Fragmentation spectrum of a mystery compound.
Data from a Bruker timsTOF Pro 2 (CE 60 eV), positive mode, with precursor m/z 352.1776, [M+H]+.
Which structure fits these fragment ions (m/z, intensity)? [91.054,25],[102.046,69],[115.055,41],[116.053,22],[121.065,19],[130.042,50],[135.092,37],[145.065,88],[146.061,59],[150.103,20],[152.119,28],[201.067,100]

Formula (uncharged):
C19H21N5O2
Resolved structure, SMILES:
COc1cccc(-c2cc(C(=O)N3CCC(c4ncc[nH]4)CC3)[nH]n2)c1
Known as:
4-(1H-imidazol-2-yl)-1-[3-(3-methoxyphenyl)-1H-pyrazole-5-carbonyl]piperidine
